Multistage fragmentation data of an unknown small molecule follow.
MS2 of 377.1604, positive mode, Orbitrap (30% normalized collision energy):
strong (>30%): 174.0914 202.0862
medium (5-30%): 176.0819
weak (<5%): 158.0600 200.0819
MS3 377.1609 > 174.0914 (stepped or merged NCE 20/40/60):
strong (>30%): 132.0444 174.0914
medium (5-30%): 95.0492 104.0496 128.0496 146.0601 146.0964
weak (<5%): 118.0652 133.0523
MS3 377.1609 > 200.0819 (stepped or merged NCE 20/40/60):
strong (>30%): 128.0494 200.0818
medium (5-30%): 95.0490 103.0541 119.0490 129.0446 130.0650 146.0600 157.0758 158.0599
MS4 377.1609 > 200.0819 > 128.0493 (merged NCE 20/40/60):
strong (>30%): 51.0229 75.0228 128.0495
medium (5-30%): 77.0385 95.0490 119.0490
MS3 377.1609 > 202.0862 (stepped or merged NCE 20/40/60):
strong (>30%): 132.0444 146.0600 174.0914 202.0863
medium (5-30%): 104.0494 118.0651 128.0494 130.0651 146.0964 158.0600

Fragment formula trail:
C21H21N4O3+ -(C10H9N3O2)-> C11H12NO+
C21H21N4O3+ -(C10H11NO2)-> C11H10N3O+ -(C2H4N2O)-> C9H6N+
C21H21N4O3+ -(C9H9N3O)-> C12H12NO2+
Question: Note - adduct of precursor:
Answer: [M+H]+
Question: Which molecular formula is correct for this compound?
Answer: C21H20N4O3
Question: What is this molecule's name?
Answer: 3-(2-oxo-1,2,3,4-tetrahydroquinolin-3-yl)-N-(3-oxo-5-phenyl-2,3-dihydro-1H-pyrazol-4-yl)propanamide
Question: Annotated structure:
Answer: O=c1[nH][nH]c(-c2ccccc2)c1NC(=O)CCC1Cc2ccccc2NC1=O
